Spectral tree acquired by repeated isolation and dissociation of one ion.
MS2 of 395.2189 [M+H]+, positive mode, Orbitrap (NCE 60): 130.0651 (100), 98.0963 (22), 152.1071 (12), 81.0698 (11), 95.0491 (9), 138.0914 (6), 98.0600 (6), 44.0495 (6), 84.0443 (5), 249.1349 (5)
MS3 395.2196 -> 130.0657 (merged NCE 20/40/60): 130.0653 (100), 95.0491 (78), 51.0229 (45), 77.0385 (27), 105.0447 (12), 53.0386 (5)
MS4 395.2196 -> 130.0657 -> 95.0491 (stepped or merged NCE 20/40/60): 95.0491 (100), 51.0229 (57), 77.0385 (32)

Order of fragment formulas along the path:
C21H27N6O2+ -(C12H19N5O2)-> C9H8N+
{"formula": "C21H26N6O2", "smiles": "O=C(CCC(=O)N1CCC(c2ccccc2)=N1)N1CCCC(Cn2ccnn2)C1"}
